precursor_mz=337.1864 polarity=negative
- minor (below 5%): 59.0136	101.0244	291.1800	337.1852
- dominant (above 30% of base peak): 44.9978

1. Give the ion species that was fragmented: [M+HCOO]-
2. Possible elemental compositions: C14H28O6 (-1.3 ppm), C13H23F3N4 (+2.4 ppm), C11H20N10 (+3.3 ppm); 7 CHNOPSFCl formulas within 5 ppm
3. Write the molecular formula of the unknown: C14H28O6
4. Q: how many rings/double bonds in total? 1
5. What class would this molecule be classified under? Fatty Acyls / Fatty acyl glycosides
6. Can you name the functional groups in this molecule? alcohol; glycoside; long alkyl chain
7. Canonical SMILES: CCCCCCCCOC1OC(CO)C(O)C(O)C1O
8. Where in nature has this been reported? Rhodiola sachalinensis, Rhodiola rosea
9. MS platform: Orbitrap ID-X, MSn scans merged into one pseudo-MS2
10. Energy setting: NCE 15/20/40/60 merged
